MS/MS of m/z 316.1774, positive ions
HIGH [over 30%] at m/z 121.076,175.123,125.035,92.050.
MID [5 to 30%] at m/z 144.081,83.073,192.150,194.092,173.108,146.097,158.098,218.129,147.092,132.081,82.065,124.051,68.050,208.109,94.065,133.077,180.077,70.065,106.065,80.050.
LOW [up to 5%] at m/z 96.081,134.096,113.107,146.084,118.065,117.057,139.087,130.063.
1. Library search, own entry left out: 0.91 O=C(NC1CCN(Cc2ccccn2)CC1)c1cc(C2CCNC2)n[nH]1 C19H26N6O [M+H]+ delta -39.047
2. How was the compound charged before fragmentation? [M+H]+
3. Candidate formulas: C8H23ClFN9O (+1.0 ppm), C16H21N5O2 (+1.9 ppm), C15H25NO6 (+6.1 ppm); 24 CHNOPSFCl formulas within 10 ppm
4. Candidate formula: C16H21N5O2
5. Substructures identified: amide, tertiary amine, pyridine, piperidine, imidazole
6. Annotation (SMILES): c1c(C(=O)NC2CCN(Cc3ccccn3)CC2)[nH]c(=O)n1C
7. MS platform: Bruker timsTOF Pro 2
8. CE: 40 eV
9. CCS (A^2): 179.0
